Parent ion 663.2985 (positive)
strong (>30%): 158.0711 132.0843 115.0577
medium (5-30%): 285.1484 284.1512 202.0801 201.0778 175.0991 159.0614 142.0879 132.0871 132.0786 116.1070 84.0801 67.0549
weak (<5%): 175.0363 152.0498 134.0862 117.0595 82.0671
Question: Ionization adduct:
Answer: [2M+H]+
Question: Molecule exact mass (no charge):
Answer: 331.1467
Question: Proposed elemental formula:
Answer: C16H21N5OS
Question: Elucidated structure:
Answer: CSC1CCCC1NC(=O)NCc1cccc(-n2cncn2)c1
Question: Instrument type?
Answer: Bruker timsTOF Pro 2
Question: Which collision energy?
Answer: 60 eV
Question: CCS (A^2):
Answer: 247.8
